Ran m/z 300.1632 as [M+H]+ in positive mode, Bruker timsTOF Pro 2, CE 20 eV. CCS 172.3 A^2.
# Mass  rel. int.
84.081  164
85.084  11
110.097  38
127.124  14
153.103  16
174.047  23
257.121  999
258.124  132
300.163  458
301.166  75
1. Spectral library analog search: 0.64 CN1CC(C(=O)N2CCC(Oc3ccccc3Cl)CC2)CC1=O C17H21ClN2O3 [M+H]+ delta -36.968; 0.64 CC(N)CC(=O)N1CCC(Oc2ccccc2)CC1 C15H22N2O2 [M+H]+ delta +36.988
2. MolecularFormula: C13H19F2N5O
3. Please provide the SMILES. C(C(F)F)n1cc(NC(=O)NCC2=CCN(C)CC2)cn1
